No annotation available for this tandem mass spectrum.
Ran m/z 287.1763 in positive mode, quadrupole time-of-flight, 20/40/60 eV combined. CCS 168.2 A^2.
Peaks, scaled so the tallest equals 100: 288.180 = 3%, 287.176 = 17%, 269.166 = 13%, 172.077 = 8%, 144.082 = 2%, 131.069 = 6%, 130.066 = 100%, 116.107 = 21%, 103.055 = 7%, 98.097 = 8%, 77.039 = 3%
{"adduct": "[M+H]+", "neutral_mass": "286.1681", "precursor_ion": "C17H23N2O2+", "diagnostic_ions": "77.039 = phenyl", "formula": "C17H22N2O2", "groups": "amide; alcohol; benzene ring; indole", "smiles": "CN(CC1CC(O)C1)C(=O)CCc1ccc2[nH]ccc2c1", "name": "N-[(3-hydroxycyclobutyl)methyl]-3-(1H-indol-5-yl)-N-methylpropanamide"}
